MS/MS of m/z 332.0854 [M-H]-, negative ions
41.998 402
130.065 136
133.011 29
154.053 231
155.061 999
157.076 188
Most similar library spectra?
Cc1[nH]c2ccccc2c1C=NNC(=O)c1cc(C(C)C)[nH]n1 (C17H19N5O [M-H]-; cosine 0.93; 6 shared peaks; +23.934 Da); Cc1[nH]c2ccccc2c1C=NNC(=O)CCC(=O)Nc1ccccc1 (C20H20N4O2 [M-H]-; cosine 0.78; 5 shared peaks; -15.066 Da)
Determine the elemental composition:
C19H15N3OS
Precursor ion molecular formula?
C19H14N3OS-
Which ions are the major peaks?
157.076 C10H9N2-; 155.061 C10H7N2-; 154.053 C10H6N2-; 130.065 C9H8N-; 41.998 CNO-
Any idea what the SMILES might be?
c1(C=NNC(=O)c2csc3ccccc23)c(C)[nH]c2ccccc12
Instrument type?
Orbitrap ID-X
Energy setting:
NCE 60%
